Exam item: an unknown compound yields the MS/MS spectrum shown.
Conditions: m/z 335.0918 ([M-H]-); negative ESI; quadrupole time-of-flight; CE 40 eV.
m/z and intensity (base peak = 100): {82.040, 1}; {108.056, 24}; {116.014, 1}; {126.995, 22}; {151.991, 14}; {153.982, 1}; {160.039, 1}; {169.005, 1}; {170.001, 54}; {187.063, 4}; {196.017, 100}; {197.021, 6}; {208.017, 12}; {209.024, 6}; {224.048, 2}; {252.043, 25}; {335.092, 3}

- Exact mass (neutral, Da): 336.0989
- Precursor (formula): C15H16ClN4O3-
- Write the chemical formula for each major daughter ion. 252.043 C12H11ClNO3-; 196.017 C9H7ClNO2-; 170.001 C7H5ClNO2-; 126.995 C6H4ClO-; 108.056 C5H6N3-
- Ion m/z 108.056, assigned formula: C5H6N3-
- Loss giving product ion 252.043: C3H5N3
- what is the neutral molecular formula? C15H17ClN4O3
- RDBE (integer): 9
- Substructures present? amide, methoxy, benzene ring, aryl chloride
- Report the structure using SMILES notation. c1cc(Cl)cc(OC)c1C(=O)NCC1CCC(c2ncn[nH]2)O1
- Which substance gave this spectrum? 4-chloro-2-methoxy-N-{[(2R,5S)-5-(1H-1,2,4-triazol-5-yl)oxolan-2-yl]methyl}benzamide
